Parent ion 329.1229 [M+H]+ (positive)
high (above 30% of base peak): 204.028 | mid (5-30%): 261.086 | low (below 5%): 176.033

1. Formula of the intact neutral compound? C14H15F3N4O2
2. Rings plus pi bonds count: 8
3. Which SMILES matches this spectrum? O=C(NCCCn1ccnc1)c1ccc(OCC(F)(F)F)nc1
4. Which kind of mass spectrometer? Bruker timsTOF Pro 2
5. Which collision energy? 40 eV
6. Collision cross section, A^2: 179.4
